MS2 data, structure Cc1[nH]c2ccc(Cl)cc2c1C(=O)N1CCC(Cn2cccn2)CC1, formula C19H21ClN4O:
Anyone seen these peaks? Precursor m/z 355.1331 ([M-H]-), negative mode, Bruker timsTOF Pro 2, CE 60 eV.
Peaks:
163.019/1.00
191.014/0.14
287.097/0.09 C16H16ClN2O-
189.022/0.07 C10H6ClN2-
190.007/0.07 C10H5ClNO-
164.119/0.06 C9H14N3-
219.034/0.05 C11H8ClN2O-
156.046/0.04 C10H6NO-
355.135/0.04 C19H20ClN4O-
259.064/0.03 C14H12ClN2O-
126.033/0.03 C9H4N-
128.050/0.02 C9H6N-
Ion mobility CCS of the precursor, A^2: 203.5
